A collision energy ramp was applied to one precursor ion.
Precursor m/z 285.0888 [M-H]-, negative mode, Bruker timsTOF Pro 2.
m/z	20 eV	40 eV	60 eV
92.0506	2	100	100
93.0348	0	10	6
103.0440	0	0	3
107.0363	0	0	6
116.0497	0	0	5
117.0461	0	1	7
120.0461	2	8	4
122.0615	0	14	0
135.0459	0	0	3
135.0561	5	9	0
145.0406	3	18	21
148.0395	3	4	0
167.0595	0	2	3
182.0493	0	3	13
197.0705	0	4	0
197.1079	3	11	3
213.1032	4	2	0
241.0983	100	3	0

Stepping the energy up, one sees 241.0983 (C14H13N2O2-) lose its lead to 92.0506 (C6H6N-).
Question: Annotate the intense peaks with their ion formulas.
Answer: 241.0983 C14H13N2O2-, 197.1079 C13H13N2-, 182.0493 C11H6N2O-, 145.0406 C8H5N2O-, 122.0615 C7H8NO-, 92.0506 C6H6N-
Question: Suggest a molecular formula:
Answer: C15H14N2O4
Question: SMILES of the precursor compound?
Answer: Cc1ccncc1C(=O)N1CCc2occc2C1C(=O)O
Question: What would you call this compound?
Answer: 5-(4-methylpyridine-3-carbonyl)-4H,5H,6H,7H-furo[3,2-c]pyridine-4-carboxylic acid
